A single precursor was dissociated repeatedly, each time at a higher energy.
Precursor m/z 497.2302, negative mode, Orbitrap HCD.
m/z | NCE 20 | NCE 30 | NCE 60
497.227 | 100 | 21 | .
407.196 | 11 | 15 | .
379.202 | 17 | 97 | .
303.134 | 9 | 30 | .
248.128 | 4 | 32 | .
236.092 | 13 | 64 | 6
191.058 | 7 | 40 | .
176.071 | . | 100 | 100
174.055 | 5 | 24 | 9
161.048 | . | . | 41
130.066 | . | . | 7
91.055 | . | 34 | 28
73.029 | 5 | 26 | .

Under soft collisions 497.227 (C27H33N2O7-) leads; under hard collisions 176.071 (C10H10NO2-) leads.
Question: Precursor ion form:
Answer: [M-H]-
Question: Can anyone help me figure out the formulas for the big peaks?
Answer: 407.196 C24H27N2O4-; 379.202 C23H27N2O3-; 303.134 C16H19N2O4-; 248.128 C14H18NO3-; 236.092 C12H14NO4-; 191.058 C10H9NO3-; 176.071 C10H10NO2-; 174.055 C10H8NO2-
Question: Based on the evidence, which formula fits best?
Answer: C27H34N2O7
Question: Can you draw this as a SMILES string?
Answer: CCOC(=O)C(CCc1ccccc1)NC(C)C(=O)N1Cc2cc(OC)c(OC)cc2CC1C(=O)O
Question: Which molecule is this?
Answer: Moexipril
